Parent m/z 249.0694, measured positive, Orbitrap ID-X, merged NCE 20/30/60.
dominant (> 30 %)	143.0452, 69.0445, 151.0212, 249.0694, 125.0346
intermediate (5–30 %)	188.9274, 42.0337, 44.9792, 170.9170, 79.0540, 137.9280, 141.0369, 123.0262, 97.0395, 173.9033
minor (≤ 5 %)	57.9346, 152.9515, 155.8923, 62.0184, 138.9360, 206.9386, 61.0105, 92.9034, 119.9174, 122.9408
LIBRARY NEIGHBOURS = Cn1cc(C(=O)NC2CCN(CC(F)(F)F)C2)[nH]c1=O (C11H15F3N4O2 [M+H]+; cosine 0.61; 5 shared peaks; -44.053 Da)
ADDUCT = [M+H]+
CANDIDATE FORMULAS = C10H6F2N6 (-0.3 ppm), C6H11F3N2O5 (+0.5 ppm), C12H12N2O2S (+0.7 ppm), C8H15ClF2O4 (-2.3 ppm); 14 CHNOPSFCl formulas within 5 ppm
FORMULA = C12H12N2O2S
CLASS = Organic oxygen compounds > Organooxygen compounds > Carbonyl compounds
NAME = Enoximone
SMILES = CSc1ccc(C(=O)c2[nH]c(=O)[nH]c2C)cc1
